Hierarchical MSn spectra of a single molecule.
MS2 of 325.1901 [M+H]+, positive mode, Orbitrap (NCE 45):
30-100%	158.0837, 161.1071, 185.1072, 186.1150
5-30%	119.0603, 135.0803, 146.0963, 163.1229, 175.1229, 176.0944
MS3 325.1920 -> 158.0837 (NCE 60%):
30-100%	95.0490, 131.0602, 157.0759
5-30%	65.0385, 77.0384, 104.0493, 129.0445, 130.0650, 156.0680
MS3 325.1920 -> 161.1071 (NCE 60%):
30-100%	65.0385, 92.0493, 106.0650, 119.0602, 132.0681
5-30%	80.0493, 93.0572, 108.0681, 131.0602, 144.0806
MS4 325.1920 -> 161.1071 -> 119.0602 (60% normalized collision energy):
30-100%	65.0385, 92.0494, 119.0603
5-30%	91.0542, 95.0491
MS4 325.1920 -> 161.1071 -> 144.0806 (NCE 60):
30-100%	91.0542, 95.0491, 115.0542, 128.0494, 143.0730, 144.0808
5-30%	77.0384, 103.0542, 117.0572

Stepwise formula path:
C20H25N2O2+ -(C10H15O2)-> C10H10N2+
C20H25N2O2+ -(C10H12O2)-> C10H13N2+ -(C3H6)-> C7H7N2+
C20H25N2O2+ -(C10H12O2)-> C10H13N2+ -(H3N)-> C10H10N+
FORMULA	C20H24N2O2
SMILES	c1(NC(=O)COc2cccc(C)c2C)ccccc1N1CCCC1
